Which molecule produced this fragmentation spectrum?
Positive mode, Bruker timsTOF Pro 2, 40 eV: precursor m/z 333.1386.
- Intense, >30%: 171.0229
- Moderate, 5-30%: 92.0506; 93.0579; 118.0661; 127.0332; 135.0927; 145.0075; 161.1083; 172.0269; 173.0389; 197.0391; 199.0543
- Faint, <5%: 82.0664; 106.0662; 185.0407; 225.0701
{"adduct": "[M+H]+", "neutral_mass": "332.1307", "precursor_ion": "C16H21N4O2S+", "fragments": "135.0927 C8H11N2+, 127.0332 C5H7N2S+, 118.0661 C8H8N+, 93.0579 C6H7N+, 92.0506 C6H6N+", "formula": "C16H20N4O2S", "rdbe": "9", "groups": "ester; tertiary amine; aniline nitrogen; pyridine; piperazine; thiazole", "smiles": "CCOC(=O)c1cnc(N2CCN(Cc3ccccn3)CC2)s1"}
